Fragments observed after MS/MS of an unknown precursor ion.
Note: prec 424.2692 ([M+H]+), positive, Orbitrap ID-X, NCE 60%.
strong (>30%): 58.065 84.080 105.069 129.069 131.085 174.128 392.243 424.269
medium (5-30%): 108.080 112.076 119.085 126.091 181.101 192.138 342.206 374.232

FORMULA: C23H37NO6
NAME: Lappaconine
SMILES: OC12CCC(OC)C34C(C(CC13)C1(O)CC(OC)C3CC4C1(O)C3OC)N(CC)C2
